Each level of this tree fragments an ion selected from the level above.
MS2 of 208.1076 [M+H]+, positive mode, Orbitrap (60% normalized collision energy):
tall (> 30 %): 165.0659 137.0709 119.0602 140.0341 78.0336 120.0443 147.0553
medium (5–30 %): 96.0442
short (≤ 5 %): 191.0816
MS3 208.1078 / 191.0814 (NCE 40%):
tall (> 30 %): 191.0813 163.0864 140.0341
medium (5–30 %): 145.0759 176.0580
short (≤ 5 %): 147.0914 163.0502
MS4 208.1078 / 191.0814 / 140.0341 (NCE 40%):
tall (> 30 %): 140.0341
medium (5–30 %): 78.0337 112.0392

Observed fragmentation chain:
C10H14N3O2+, minus H3N gives C10H11N2O2+
Formula:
C10H13N3O2
Give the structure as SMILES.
O=C(O)c1ccc(N2CCNCC2)nc1
